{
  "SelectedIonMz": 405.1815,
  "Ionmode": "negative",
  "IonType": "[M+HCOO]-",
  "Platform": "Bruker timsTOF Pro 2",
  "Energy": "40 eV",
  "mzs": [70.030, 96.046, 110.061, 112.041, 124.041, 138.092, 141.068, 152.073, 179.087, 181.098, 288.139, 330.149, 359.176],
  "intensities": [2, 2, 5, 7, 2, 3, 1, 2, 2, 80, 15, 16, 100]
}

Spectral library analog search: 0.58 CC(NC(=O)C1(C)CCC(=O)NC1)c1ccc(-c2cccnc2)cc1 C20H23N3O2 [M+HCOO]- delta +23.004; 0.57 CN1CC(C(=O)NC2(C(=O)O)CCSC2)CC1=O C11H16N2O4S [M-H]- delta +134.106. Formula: C23H24N2O2. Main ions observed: 359.176 C23H23N2O2-, 330.149 C22H20NO2-, 288.139 C20H18NO-, 181.098 C9H13N2O2-, 112.041 C5H6NO2-, 110.061 C6H8NO-. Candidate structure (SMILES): O=C1CCC(C(=O)NCC2CC3c4ccccc4C2c2ccccc23)CN1.
